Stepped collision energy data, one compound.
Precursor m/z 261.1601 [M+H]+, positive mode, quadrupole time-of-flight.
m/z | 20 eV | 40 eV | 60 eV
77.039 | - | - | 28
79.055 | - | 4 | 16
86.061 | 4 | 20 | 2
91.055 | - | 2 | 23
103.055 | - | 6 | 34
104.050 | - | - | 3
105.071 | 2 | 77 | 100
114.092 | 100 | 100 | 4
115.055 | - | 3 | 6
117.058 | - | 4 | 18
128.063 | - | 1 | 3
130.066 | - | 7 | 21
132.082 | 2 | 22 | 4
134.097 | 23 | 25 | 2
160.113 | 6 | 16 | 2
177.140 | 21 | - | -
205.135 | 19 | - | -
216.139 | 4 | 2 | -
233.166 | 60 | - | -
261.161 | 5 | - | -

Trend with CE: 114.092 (C6H12NO+) dominant early, 105.071 (C8H9+) dominant late.
Determine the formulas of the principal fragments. 233.166 C14H21N2O+; 205.135 C12H17N2O+; 177.140 C11H17N2+; 160.113 C11H14N+; 134.097 C9H12N+; 132.082 C9H10N+; 130.066 C9H8N+; 117.058 C8H7N+. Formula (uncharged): C15H20N2O2. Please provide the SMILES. CCC(=O)N1CCCNC(=O)C1Cc1ccccc1. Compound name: 3-benzyl-4-propanoyl-1,4-diazepan-2-one.
